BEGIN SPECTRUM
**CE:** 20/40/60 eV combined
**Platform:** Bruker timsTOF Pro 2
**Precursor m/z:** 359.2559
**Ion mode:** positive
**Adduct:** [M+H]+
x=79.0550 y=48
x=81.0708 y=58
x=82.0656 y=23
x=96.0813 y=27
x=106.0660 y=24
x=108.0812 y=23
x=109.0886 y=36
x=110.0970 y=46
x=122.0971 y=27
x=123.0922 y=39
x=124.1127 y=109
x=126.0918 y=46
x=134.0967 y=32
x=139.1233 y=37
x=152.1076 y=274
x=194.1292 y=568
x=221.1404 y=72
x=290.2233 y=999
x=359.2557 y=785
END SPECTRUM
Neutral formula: C19H30N6O
Annotated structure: n1oc(CC2CCCN(CCn3cncn3)C2)nc1C1CCCCCC1
